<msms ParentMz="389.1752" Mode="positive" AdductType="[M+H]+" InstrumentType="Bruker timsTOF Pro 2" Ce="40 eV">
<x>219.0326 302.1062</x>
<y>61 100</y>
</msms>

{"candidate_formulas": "C10H26ClFN10OS (-1.3 ppm), C20H25ClN4O2 (+3.4 ppm), C26H25FS (+4.7 ppm); 109 CHNOPSFCl formulas within 10 ppm", "formula": "C20H25ClN4O2", "fragments": "302.1062 C16H17ClN3O+; 219.0326 C11H8ClN2O+", "neutral_losses": "C4H9NO (morpholine) to 302.1062", "smiles": "Cc1c(C(=O)N2CCCC2CN2CCOCC2)cnn1-c1cccc(Cl)c1"}
